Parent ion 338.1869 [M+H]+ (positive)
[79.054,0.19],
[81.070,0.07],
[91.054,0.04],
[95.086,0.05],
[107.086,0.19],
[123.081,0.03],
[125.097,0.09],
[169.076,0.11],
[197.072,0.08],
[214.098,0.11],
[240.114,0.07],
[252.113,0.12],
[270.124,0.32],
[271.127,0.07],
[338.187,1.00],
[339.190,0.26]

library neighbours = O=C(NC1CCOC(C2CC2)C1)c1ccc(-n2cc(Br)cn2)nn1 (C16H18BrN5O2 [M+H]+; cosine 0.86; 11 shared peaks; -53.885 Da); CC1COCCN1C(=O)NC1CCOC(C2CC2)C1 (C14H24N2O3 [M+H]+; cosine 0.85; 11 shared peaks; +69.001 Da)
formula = C20H23N3O2
rdbe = 11
groups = amide; benzene ring
smiles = O=C(NC1CCOC(C2CC2)C1)c1nc2ccccc2nc1C1CC1
name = 3-cyclopropyl-N-(2-cyclopropyloxan-4-yl)quinoxaline-2-carboxamide
instrument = Bruker timsTOF Pro 2
collision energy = 20 eV
ccs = 191.4
